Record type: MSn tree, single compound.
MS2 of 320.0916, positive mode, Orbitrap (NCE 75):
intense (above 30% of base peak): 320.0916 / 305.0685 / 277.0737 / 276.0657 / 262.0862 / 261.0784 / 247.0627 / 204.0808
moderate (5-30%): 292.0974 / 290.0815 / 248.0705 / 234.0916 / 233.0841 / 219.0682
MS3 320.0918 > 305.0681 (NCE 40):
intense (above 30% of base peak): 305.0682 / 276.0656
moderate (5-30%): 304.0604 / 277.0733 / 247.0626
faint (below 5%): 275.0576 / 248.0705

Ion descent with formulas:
C19H14NO4+ -(CH3)-> C18H11NO4+
Question: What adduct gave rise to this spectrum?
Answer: [M]+
Question: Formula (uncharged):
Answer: C19H14NO4+
Question: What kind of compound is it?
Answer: Alkaloids and derivatives > Protoberberine alkaloids and derivatives
Question: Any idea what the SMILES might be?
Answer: c1c2c(cc3c1OCO3)-c1cc3cc4c(cc3c[n+]1CC2)OCO4
Question: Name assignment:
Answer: Pseudocoptisine
